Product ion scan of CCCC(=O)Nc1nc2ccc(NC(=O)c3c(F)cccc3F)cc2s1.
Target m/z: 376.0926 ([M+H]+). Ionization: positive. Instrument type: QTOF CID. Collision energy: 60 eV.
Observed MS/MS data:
<mz>113.0202 138.0251 141.0153 164.0284 165.0364 167.0283 192.0236 306.0508</mz>
<intensity>7 8 100 11 33 19 9 15</intensity>
<annotation>"C6H3F2+" "" "C7H3F2O+" "" "" "" "" "C14H10F2N3OS+"</annotation>
CCS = 193.8
